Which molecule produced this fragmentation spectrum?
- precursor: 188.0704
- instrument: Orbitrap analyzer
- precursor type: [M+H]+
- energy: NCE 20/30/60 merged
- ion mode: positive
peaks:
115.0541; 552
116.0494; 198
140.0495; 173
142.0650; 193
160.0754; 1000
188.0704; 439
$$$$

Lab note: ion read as [M+H]+, so M = 188.0704 - 1.0073 = 187.0631 Da.
2 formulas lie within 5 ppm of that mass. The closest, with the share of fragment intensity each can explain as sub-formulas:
C11H9NO2 -1.1 ppm, 100%
C6H10ClN5 +3.5 ppm, 0%
The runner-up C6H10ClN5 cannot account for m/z 160.0754, which C11H9NO2 explains as C10H10NO+.
Most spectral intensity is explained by C11H9NO2; it sits at -1.1 ppm with RDBE 8.
Going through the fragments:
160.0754 C10H10NO+, loss of carbon monoxide (CO)
142.0650 C10H8N+, loss of formic acid (or H2O + CO) (CH2O2)
140.0495 C10H6N+, loss of CH4O2
Thus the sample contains 4-methylquinoline-2-carboxylic acid (C11H9NO2), drawn as Cc1cc(C(=O)O)nc2ccccc12.
Compound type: Organoheterocyclic compounds / Quinolines and derivatives
